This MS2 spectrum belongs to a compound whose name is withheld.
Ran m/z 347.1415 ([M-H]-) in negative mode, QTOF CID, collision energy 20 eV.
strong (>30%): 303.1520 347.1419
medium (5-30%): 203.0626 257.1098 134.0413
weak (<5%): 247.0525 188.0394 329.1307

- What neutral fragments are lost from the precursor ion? CO2 (carbon dioxide) to 303.1520
- What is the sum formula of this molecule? C18H21FN2O4
- Candidate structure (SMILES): CCOC1CC(NC(=O)c2cc3cc(F)ccc3[nH]2)(C(=O)O)C1(C)C
